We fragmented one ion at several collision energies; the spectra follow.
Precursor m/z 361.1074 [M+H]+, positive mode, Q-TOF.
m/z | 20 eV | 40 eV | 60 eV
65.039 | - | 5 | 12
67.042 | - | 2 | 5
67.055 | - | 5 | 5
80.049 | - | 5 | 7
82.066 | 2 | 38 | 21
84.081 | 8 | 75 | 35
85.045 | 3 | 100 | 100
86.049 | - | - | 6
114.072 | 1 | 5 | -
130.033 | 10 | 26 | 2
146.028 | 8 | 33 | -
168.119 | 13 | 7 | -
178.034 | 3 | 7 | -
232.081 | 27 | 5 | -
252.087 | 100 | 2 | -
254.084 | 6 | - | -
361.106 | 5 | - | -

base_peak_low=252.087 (C10H16F2NO2S+); base_peak_high=85.045 (C5H6F+)
{"fragments": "252.087 C10H16F2NO2S+; 85.045 C5H6F+; 84.081 C5H10N+; 82.066 C5H8N+; 65.039 C5H5+", "formula": "C12H22F2N2O4S2", "smiles": "CN(C)S(=O)(=O)C1CCCN(S(=O)(=O)CC2CC(F)(F)C2)C1"}
